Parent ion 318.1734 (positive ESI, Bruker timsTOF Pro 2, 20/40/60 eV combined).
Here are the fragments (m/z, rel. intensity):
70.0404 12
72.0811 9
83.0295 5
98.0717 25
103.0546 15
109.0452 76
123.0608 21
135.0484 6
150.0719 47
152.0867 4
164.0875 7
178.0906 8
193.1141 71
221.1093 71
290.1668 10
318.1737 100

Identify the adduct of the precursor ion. [M+H]+. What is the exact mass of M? 317.1652. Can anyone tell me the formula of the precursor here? C16H21FN5O+. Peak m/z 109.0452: C7H6F+. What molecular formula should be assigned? C16H20FN5O. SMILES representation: CCn1nncc1CN1CCN(Cc2cccc(F)c2)C(=O)C1.
